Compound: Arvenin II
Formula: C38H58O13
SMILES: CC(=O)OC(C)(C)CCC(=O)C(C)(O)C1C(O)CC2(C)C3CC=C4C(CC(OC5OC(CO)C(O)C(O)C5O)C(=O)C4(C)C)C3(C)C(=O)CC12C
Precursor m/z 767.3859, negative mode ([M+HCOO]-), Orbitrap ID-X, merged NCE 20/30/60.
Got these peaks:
m/z 59.0135 [1.00] C2H3O2-, 71.0135 [0.20] C3H3O2-, 85.0293 [0.10] C4H5O2-, 87.0085 [0.23] C3H3O3-, 89.0241 [0.11] C3H5O3-, 101.0241 [0.17] C4H5O3-, 113.0241 [0.10] C5H5O3-, 119.0347 [0.07] C4H7O4-, 129.0192 [0.05] C5H5O4-, 137.0607 [0.07] C8H9O2-, 159.0295 [0.07] C6H7O5-, 161.0452 [0.18] C6H9O5-, 165.0917 [0.12] C10H13O2-, 191.1072 [0.06] C12H15O2-, 481.2932 [0.07] C30H41O5-, 661.3593 [0.08] C36H53O11-
